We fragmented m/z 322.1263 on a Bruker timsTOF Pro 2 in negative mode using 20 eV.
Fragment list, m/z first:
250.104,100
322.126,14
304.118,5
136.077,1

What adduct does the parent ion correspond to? [M-H]-. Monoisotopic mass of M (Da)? 323.1333. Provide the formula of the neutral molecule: C17H19F2NO3. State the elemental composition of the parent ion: C17H18F2NO3-. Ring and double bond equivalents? 8. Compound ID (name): 3-(1-{[1,1'-bi(cyclopropane)]-2-yl}-N-[(3,4-difluorophenyl)methyl]formamido)propanoic acid. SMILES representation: O=C(O)CCN(Cc1ccc(F)c(F)c1)C(=O)C1CC1C1CC1.
